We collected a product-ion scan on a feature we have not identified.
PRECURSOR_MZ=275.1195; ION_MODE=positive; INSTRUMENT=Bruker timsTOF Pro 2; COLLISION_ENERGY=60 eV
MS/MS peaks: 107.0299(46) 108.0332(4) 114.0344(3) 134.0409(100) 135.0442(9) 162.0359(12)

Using [M+H]+, the arithmetic 275.1195 - 1.0073 gives 274.1122 Da for M.
How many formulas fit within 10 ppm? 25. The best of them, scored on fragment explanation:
C8H15FN8S -0.8 ppm, 98%
C15H15FN2O2 +1.7 ppm, 100%
C12H16F2N2O3 -2.5 ppm, 98%
The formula C15H15FN2O2 best accounts for the observed fragments, at +1.7 ppm and RDBE 9.
Major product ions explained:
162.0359 C9H5FNO+, loss of C6H11NO
134.0409 C8H5FN+, loss of C7H11NO2
Fragment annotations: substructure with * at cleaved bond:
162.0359 *c1nc(-c2ccccc2F)oc1*
Assigned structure c1ccc(F)c(-c2nc(C(=O)N3CCCC3)c(C)o2)c1; molecular formula C15H15FN2O2.
